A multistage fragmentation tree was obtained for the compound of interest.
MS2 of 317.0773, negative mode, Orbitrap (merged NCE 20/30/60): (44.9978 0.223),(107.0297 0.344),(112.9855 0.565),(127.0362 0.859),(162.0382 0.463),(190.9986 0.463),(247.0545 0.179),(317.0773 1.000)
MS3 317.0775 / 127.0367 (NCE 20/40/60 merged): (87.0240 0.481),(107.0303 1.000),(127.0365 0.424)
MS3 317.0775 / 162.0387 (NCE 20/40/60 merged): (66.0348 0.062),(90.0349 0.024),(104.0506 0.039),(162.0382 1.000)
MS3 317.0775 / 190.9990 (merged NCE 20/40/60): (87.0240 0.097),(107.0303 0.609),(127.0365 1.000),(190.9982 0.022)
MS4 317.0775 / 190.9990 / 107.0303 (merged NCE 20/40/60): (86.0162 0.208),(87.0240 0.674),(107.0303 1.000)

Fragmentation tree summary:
C13H15F2N2O3S-, minus C6H10N2O3S gives C7H5F2-
C13H15F2N2O3S-, minus C6H10N2O gives C7H5F2O2S-, minus FHO2S gives C7H4F-
How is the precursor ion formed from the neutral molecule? [M-H]-
State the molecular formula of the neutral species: C13H16F2N2O3S
Suggested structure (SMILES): Cc1cc(F)c(S(=O)(=O)NC2CCCCNC2=O)cc1F
Substance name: 2,5-difluoro-4-methyl-N-(2-oxoazepan-3-yl)benzene-1-sulfonamide
